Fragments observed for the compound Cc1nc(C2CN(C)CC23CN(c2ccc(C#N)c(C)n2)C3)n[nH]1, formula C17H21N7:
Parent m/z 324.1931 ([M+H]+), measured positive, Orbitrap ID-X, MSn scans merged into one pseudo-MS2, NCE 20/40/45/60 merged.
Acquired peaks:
#mz, I [%], annotation
44.0494, 9, C2H6N+
53.0386, 13, C4H5+
63.0229, 12, C5H3+
66.0337, 9, C4H4N+
80.0494, 14, C5H6N+
90.0338, 8, C6H4N+
96.0806, 11, C6H10N+
108.0805, 8, C7H10N+
134.0711, 22, C7H8N3+
135.0552, 9, 
136.0868, 26, C7H10N3+
146.0712, 41, C8H8N3+
148.0868, 77, C8H10N3+
179.1292, 33, C9H15N4+
279.1358, 7, C15H15N6+
324.1933, 100, C17H22N7+
